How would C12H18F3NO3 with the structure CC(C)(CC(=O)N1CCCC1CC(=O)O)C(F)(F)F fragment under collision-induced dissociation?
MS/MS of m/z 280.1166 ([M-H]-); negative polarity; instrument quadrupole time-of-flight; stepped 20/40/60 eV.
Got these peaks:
major (30-100%):
128.072 [C6H10NO2-]	236.127 [C11H17F3NO-]
moderate (5-30%):
68.997 [CF3-]	280.118 [C12H17F3NO3-]
minor (0-5%):
168.064 [C6H9F3NO-]
CCS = 162.8
